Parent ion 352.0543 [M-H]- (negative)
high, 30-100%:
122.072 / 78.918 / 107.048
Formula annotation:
C16H20BrNO3
Write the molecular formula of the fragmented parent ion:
C16H19BrNO3-
Assigned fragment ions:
122.072 C8H10O-, 107.048 C7H7O-, 78.918 Br-
Groups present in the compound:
carboxylic acid, alcohol, tertiary amine, benzene ring, piperidine, pyrrolidine, aryl bromide
Which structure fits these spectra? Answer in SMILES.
CC1C(O)CC2CCC1N2Cc1ccc(C(=O)O)cc1Br
Instrument:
Bruker timsTOF Pro 2
Which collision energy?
60 eV
CCS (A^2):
193.2
